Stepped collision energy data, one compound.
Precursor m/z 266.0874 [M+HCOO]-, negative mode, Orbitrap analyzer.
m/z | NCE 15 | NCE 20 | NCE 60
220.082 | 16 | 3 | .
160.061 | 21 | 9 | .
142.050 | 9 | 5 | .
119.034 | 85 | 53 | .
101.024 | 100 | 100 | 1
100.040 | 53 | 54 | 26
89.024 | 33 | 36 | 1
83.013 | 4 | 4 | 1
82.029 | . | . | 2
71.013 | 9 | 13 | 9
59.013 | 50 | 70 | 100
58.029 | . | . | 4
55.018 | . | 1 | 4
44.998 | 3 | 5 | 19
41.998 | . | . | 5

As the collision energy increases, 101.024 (C4H5O3-) gives way to 59.013 (C2H3O2-) as the dominant ion.
Formula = C8H15NO6
Smiles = CC(=O)NC(C=O)C(O)C(O)C(O)CO
